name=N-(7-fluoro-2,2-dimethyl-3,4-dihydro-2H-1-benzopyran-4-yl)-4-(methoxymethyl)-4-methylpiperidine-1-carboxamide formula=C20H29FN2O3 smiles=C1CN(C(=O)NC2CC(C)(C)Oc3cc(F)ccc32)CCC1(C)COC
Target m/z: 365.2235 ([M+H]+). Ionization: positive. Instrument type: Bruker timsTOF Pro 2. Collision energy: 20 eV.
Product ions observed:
179.087 (1000) = C11H12FO+, 187.145 (443) = C9H19N2O2+, 170.118 (368) = C9H16NO2+, 365.224 (252) = C20H30FN2O3+, 144.139 (51) = C8H18NO+, 345.218 (22) = C20H29N2O3+
Ion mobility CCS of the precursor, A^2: 191.5
